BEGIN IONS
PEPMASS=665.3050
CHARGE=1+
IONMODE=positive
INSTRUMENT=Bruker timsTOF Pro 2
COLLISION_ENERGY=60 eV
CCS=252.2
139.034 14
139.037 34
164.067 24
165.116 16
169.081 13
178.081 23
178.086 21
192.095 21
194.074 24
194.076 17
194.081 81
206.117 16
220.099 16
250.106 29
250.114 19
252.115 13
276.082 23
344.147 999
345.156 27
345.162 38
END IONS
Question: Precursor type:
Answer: [2M+Na]+
Question: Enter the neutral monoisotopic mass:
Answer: 321.1576
Question: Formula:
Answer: C17H23NO5
Question: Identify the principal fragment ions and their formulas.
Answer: 344.147 C17H23NNaO5+, 194.081 C10H12NO3+, 139.037 C5H8NaO3+
Question: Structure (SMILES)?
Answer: c1cccc(OC(C)C(=O)N2CCC(COC)(C(=O)O)CC2)c1
